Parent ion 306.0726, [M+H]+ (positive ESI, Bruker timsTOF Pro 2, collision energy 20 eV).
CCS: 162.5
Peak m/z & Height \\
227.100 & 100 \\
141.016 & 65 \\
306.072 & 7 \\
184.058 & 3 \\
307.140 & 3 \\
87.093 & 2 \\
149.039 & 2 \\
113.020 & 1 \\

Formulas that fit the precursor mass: C11H11ClF3N5 (-0.6 ppm), C11H13F2N3O3S (+2.5 ppm), C12H16ClNO6 (-4.2 ppm), C14H12FN3O2S (+6.2 ppm); 58 CHNOPSFCl formulas within 10 ppm
State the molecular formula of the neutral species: C11H13F2N3O3S
Fragment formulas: 227.100 C11H13F2N2O+; 141.016 C7H3F2O+
Assigned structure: NS(=O)(=O)N1CCN(C(=O)c2ccc(F)c(F)c2)CC1
